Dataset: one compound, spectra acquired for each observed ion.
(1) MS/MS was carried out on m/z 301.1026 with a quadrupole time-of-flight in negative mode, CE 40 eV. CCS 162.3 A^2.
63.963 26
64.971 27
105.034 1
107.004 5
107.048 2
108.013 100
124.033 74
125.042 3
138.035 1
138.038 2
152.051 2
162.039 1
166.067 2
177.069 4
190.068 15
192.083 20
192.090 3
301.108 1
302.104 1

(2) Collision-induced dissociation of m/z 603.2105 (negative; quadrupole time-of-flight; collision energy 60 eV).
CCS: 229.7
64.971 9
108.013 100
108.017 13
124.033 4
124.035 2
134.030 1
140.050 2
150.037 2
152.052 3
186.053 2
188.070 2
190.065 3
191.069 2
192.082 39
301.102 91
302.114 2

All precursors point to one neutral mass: 302.1099 from 301.1026 as [M-H]-, 302.1089 from 603.2105 as [2M-H]-.
Question: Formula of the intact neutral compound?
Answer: C13H19FN2O3S
Question: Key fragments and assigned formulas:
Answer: from the [2M-H]- precursor, 108.013 C2H6NO2S-; 64.971 HO2S-
Question: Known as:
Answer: N-ethyl-1-[(3-fluoro-5-hydroxyphenyl)methyl]pyrrolidine-3-sulfonamide
Question: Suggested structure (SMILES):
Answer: CCNS(=O)(=O)C1CCN(Cc2cc(O)cc(F)c2)C1
